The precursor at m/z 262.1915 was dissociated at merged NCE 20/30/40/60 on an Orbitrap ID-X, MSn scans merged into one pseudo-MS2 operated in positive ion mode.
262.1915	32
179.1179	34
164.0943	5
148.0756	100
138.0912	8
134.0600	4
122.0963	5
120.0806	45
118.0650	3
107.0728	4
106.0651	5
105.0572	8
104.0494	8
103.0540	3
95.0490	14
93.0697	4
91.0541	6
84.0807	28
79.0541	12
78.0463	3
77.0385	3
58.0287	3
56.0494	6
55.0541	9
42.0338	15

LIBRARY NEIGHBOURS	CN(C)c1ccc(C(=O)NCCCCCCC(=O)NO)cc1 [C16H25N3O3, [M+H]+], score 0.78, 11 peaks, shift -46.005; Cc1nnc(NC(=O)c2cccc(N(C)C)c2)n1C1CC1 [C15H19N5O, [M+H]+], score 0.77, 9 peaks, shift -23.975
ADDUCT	[M+H]+
FORMULA	C15H23N3O
DIAGNOSTIC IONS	84.0807 = tetrahydropyridinium (piperidine type)
SMILES	CN(C)c1cccc(C(=O)N(C)C2CCNCC2)c1
